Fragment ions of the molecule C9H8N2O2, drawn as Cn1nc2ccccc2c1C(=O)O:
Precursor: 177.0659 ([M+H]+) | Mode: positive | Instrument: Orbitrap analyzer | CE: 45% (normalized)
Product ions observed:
picco 65.0384: 68, picco 86.0035: 6, picco 92.0494: 100, picco 106.0651: 4, picco 110.0600: 3, picco 118.0525: 26 C7H6N2+, picco 131.0604: 4 C8H7N2+, picco 132.0683: 13 C8H8N2+, picco 133.0761: 16 C8H9N2+, picco 177.0662: 6 C9H9N2O2+
